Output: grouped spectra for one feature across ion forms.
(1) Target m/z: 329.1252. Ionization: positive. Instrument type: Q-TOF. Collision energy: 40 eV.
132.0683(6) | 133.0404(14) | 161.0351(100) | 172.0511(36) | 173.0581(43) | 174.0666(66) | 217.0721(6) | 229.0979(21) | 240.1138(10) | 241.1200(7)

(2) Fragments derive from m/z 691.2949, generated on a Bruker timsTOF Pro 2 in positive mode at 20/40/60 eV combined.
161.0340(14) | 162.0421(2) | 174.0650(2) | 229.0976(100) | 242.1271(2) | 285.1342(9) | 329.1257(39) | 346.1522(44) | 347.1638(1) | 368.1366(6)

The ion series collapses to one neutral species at 345.1445 from 329.1252 as [M+H-NH3]+; 345.1438 from 691.2949 as [2M+H]+.
{"formula": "C16H19N5O4", "fragments": "from the [M+H-NH3]+ precursor, 229.0979 C13H13N2O2+; 174.0666 C9H8N3O+; 172.0511 C9H6N3O+; 161.0351 C8H5N2O2+; 133.0404 C7H5N2O+", "name": "2-[(1-cyclopentyl-2-oxo-2,3-dihydro-1H-1,3-benzodiazol-5-yl)formamido]propanediamide", "smiles": "NC(=O)C(NC(=O)c1ccc2c(c1)[nH]c(=O)n2C1CCCC1)C(N)=O"}
